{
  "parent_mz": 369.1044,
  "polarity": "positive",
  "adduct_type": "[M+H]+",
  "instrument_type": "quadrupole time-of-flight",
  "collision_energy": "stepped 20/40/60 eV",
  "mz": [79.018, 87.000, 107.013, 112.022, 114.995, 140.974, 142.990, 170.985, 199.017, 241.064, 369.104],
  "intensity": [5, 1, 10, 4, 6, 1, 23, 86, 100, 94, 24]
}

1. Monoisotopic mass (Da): 368.0961
2. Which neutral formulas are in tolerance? C24H17O2P (+1.4 ppm), C17H21ClN2O3S (+2.7 ppm), C13H21ClN2O8 (-4.1 ppm), C17H21ClF4S (-4.7 ppm), C21H12F4N2 (+9.4 ppm); 139 CHNOPSFCl formulas within 10 ppm
3. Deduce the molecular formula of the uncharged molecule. C17H21ClN2O3S
4. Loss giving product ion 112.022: C12H16ClNO3
5. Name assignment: 3-chloro-5-ethoxy-N-[(4-methyl-1,3-thiazol-2-yl)methyl]-4-propoxybenzamide
6. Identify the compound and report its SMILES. c1(OCCC)c(Cl)cc(C(=O)NCc2nc(C)cs2)cc1OCC
